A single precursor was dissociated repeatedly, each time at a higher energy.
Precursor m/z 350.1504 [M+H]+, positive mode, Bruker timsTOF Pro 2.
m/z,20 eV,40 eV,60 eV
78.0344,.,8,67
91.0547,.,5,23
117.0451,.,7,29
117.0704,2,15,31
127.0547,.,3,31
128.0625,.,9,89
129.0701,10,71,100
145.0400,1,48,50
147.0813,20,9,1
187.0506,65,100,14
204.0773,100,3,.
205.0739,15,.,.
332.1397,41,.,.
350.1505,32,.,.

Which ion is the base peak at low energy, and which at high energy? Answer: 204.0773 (C10H10N3O2+) and 129.0701 (C10H9+), respectively.
FRAGMENTS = 332.1397 C20H18N3O2+, 204.0773 C10H10N3O2+, 187.0506 C10H7N2O2+, 147.0813 C10H11O+, 145.0400 C8H5N2O+, 129.0701 C10H9+, 128.0625 C10H8+, 127.0547 C10H7+
FORMULA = C20H19N3O3
SMILES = Cc1onc(-c2ccccn2)c1C(=O)NC1c2ccccc2CCC1O
